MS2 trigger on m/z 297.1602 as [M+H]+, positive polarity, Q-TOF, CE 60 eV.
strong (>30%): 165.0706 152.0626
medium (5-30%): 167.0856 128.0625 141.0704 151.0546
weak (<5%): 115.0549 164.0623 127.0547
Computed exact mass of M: 296.1525. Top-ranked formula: C18H20N2O2. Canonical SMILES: c1ccccc1-c1cccc(CN2CCOC(C(N)=O)C2)c1. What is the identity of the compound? 4-({[1,1'-biphenyl]-3-yl}methyl)morpholine-2-carboxamide.
